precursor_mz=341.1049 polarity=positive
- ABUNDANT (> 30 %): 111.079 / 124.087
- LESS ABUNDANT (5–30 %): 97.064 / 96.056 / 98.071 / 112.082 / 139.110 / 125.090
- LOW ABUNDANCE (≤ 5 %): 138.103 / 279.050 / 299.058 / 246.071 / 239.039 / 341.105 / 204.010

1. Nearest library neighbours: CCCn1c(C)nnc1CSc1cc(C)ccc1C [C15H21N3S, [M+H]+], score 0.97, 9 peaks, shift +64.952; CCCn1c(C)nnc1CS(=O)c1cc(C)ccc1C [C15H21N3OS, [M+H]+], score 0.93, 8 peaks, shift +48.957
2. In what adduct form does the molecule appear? [M+H]+
3. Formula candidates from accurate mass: C15H15F3N4S (+2.0 ppm), C12H17ClN8S (-2.7 ppm), C17H21FO2S2 (+2.7 ppm), C14H19F3O4S (+5.9 ppm), C18H22Cl2O2 (-6.1 ppm); 89 CHNOPSFCl formulas within 10 ppm
4. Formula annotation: C15H15F3N4S
5. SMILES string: FC(F)(F)c1cc(SCc2nnc(C)n2CCC)ccc1C#N
6. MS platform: Bruker timsTOF Pro 2
7. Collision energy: 40 eV
8. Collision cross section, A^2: 175.0
